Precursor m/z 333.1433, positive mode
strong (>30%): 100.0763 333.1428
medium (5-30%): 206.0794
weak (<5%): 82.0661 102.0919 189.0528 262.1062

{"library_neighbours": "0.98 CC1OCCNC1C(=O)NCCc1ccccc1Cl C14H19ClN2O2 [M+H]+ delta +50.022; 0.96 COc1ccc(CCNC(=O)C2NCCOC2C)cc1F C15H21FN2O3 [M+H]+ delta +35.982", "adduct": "[M+H]+", "candidate_formulas": "C17H20N2O5 (-3.6 ppm), C13H16F4N6 (-3.7 ppm), C15H19F3N2O3 (+3.8 ppm); 62 CHNOPSFCl formulas within 10 ppm", "formula": "C15H19F3N2O3", "precursor_ion": "C15H20F3N2O3+", "smiles": "c1(OC(F)(F)F)ccccc1CCNC(=O)C1NCCOC1C", "instrument": "Bruker timsTOF Pro 2", "collision_energy": "20 eV"}
